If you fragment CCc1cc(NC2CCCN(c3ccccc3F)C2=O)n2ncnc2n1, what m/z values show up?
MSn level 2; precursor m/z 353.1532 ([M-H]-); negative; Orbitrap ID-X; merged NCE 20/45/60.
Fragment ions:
# > 30 %
353.1530 110.0409
# 5–30 %
305.1149 214.1092 202.1092 162.0781 147.0673 83.0361
# ≤ 5 %
325.1578 201.1013 201.0649 200.0943 175.0988 118.0296 90.0348 66.0095
